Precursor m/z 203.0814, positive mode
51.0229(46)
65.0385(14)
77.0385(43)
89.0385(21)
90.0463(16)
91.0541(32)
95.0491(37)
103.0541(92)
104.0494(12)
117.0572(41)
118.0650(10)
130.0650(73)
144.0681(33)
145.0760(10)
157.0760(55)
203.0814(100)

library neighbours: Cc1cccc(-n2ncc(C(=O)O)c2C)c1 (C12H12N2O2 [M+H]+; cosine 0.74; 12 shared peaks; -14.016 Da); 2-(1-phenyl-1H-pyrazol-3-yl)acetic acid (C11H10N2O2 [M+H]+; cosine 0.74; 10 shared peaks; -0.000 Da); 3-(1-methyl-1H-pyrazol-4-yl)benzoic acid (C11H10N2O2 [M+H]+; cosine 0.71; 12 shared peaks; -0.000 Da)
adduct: [M+H]+
candidate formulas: C11H10N2O2 (-0.5 ppm), C8H14ClF3 (+2.5 ppm), C6H11ClN6 (+3.7 ppm)
formula: C11H10N2O2
fragments: 157.0760 C10H9N2+; 144.0681 C9H8N2+; 77.0385 C6H5+
neutral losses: CH2O2 (formic acid (or H2O + CO)) to 157.0760
smiles: O=C(O)Cn1cncc1-c1ccccc1
instrument: Orbitrap ID-X, MSn scans merged into one pseudo-MS2
collision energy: stepped or merged NCE 20/40/45/60
